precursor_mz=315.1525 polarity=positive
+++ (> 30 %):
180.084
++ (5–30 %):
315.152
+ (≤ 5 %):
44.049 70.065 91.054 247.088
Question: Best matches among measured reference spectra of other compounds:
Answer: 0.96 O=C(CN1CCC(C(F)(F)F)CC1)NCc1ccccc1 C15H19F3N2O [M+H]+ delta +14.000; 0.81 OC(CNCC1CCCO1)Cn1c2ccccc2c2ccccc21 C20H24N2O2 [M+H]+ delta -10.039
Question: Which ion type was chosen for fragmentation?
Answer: [M+H]+
Question: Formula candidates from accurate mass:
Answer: C18H22N2OS (-0.2 ppm), C8H20F2N8OS (+1.1 ppm), C10H24ClFN6S (-1.1 ppm); 18 CHNOPSFCl formulas within 5 ppm
Question: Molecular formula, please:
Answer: C18H22N2OS
Question: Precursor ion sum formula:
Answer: C18H23N2OS+
Question: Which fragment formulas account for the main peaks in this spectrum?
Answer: 180.084 C10H14NS+; 44.049 C2H6N+
Question: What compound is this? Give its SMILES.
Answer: O=C(CN1CCC(c2cccs2)CC1)NCc1ccccc1
Question: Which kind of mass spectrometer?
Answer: Orbitrap ID-X
Question: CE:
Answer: NCE 30%
